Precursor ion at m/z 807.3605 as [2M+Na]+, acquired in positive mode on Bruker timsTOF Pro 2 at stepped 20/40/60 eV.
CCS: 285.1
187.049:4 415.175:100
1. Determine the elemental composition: C22H24N4O3
2. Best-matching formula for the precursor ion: C44H48N8NaO6+
3. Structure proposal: CCn1ccc(=O)c(NC(=O)C2CCOC2c2cnn(Cc3ccccc3)c2)c1
